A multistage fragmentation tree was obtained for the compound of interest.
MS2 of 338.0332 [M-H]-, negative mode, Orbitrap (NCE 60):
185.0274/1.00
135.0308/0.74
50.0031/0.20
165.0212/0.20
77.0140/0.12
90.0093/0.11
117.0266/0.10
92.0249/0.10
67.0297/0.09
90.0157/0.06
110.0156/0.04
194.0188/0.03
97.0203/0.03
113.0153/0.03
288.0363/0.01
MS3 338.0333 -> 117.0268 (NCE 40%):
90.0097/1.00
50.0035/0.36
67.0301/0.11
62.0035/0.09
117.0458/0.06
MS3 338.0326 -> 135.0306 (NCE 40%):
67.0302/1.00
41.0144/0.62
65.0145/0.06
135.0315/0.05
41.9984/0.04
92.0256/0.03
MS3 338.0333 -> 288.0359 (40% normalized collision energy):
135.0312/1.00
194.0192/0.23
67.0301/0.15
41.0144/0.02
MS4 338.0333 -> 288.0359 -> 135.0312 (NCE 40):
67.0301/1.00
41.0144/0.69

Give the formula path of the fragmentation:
C13H7F3N5OS- -(C9H4FN3OS)-> C4H3F2N2-
C13H7F3N5OS- -(CF2)-> C12H7FN5OS-
Best-fit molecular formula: C13H8F3N5OS. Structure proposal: C(F)(F)n1ccc(C(=O)Nc2nc(-c3ccc(F)cc3)ns2)n1.
